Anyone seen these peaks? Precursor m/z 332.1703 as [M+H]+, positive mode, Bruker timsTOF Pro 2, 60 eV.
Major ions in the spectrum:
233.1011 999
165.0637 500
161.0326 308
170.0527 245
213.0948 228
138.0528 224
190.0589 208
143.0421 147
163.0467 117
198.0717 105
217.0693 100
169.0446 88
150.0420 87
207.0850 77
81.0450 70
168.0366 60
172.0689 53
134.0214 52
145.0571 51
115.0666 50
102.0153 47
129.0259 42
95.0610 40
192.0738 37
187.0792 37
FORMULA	C14H20F3N5O
SMILES	CCCC1C(=O)NCCN1c1nc(N(C)C)cc(C(F)(F)F)n1
NAME	4-[4-(dimethylamino)-6-(trifluoromethyl)pyrimidin-2-yl]-3-propylpiperazin-2-one
